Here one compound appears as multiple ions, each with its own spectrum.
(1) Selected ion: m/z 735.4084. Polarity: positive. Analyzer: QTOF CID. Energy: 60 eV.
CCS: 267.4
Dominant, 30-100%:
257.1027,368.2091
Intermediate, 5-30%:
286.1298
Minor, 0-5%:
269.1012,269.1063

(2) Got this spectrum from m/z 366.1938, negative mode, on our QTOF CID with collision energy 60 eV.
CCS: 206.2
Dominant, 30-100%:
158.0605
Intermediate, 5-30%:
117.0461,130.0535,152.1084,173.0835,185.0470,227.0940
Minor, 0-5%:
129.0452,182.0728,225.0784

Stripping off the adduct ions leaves 367.2006 from 735.4084 as [2M+H]+; 367.2011 from 366.1938 as [M-H]-.
- Provide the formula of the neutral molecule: C20H25N5O2
- Key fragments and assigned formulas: from the [2M+H]+ precursor, 368.2091 C20H26N5O2+, 286.1298 C14H16N5O2+, 257.1027 C13H13N4O2+
- Write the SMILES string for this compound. Cn1cnnc1-c1ccc(NC(=O)C2CC(=O)N(C3CCCCC3)C2)cc1
- What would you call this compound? 1-cyclohexyl-N-[4-(4-methyl-4H-1,2,4-triazol-3-yl)phenyl]-5-oxopyrrolidine-3-carboxamide
